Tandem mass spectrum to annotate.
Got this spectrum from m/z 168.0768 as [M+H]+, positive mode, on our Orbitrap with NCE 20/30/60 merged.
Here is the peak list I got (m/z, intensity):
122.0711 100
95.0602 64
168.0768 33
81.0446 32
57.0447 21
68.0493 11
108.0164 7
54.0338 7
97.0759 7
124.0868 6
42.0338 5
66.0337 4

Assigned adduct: [M+H]+. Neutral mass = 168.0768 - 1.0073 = 167.0695 Da.
Only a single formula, C7H9N3O2, lies within 5 ppm of the measured mass (+0.3 ppm, RDBE 5).
Assigned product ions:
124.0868 C6H10N3+, loss of carbon dioxide (CO2)
122.0711 C6H8N3+, loss of formic acid (or H2O + CO) (CH2O2)
95.0602 C5H7N2+, loss of C2H3NO2
81.0446 C4H5N2+, loss of C3H5NO2
Cleavage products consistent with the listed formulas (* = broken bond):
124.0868 *c1cc(C)nc(NC)n1
122.0711 *c1cc(C)nc(NC)n1
95.0602 *c1cc(C)nc(*)n1
Candidate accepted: CNc1nc(C)cc(C(=O)O)n1, C7H9N3O2.
